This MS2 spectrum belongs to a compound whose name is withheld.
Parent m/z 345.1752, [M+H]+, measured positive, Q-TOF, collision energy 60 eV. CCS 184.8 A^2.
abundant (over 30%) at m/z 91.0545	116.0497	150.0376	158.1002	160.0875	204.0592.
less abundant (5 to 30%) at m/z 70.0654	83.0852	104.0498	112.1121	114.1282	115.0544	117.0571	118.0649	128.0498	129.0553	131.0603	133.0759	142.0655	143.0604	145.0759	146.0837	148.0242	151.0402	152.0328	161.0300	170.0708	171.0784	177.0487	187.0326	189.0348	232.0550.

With [M+H]+ as the ion type, we get M = 345.1752 - 1.0073 = 344.1679.
formula_candidates=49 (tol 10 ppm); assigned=C18H24N4OS; error=+2.4 ppm; rdbe=9
What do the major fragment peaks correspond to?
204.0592 C10H10N3S+, loss of C8H15NO
160.0875 C9H10N3+, loss of C9H15NOS
158.1002 C8H16NS+, loss of C10H9N3O
150.0376 C8H8NS+, loss of C10H17N3O
114.1282 C7H16N+, loss of C11H9N3OS
112.1121 C7H14N+, loss of C11H11N3OS
91.0545 C7H7+, loss of C11H18N4OS
Here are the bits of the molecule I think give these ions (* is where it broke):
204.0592 *CSc1nncn1-c1ccccc1C
160.0875 *c1nncn1-c1ccccc1C
114.1282 *N1CC(C)CC(C)C1
112.1121 *N1CC(C)CC(C)C1
Final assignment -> 1-(3,5-dimethylpiperidin-1-yl)-2-{[4-(2-methylphenyl)-4H-1,2,4-triazol-3-yl]sulfanyl}ethan-1-one, C18H24N4OS, C(=O)(CSc1nncn1-c1ccccc1C)N1CC(C)CC(C)C1
Caveat: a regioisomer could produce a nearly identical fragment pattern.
